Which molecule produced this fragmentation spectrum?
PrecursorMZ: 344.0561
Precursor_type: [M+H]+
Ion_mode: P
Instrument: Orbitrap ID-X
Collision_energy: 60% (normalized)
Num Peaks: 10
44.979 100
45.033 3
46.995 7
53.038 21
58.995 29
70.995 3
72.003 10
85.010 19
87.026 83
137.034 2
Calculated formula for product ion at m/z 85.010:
C4H5S+
Best-fit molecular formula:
C15H12F3NO3S
Structure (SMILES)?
CSC1(C(=O)Nc2ccc3oc(C(F)(F)F)cc(=O)c3c2)CC1
